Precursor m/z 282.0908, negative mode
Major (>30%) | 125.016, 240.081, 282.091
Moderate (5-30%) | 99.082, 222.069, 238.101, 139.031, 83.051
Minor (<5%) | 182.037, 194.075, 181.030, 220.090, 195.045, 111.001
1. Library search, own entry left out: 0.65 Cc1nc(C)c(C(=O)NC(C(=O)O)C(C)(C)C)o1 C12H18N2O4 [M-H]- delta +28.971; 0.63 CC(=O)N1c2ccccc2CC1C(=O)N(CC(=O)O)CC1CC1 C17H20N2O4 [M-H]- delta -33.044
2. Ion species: [M-H]-
3. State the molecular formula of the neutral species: C14H18ClNO3
4. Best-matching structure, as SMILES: CC(=O)N(Cc1ccc(Cl)cc1)C(C(=O)O)C(C)C
5. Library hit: 2-{N-[(4-chlorophenyl)methyl]acetamido}-3-methylbutanoic acid
6. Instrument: Bruker timsTOF Pro 2
7. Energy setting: 20/40/60 eV combined
